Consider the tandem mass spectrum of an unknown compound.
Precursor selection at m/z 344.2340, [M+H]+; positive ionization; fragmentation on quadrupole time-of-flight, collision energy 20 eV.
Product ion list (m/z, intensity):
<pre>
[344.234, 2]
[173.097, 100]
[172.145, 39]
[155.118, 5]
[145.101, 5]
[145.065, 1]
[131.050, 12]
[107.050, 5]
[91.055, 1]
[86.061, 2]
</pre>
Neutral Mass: 343.2260
Precursor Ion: C20H30N3O2+
Fragments: 173.097 C12H13O+; 172.145 C8H18N3O+; 155.118 C8H15N2O+; 145.101 C11H13+; 131.050 C9H7O+
Formula: C20H29N3O2
Rdbe: 8
Groups: amide; secondary amine; tertiary amine; benzene ring; piperazine
Smiles: CC(=O)N1CCN(CCNC2CC3(CCC3)Oc3ccccc32)CC1
